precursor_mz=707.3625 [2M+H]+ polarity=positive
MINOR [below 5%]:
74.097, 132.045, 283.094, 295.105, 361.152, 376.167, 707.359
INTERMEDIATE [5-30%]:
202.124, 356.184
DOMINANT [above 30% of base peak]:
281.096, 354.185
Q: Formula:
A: C17H27N3O3S
Q: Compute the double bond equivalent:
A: 6
Q: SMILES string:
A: CCN(CC)S(=O)(=O)NCc1ccc(C(=O)N2CCCCC2)cc1
Q: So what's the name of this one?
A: diethyl({[4-(piperidine-1-carbonyl)phenyl]methyl}sulfamoyl)amine
Q: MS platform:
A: Bruker timsTOF Pro 2
Q: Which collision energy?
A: stepped 20/40/60 eV
Q: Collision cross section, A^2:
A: 260.9
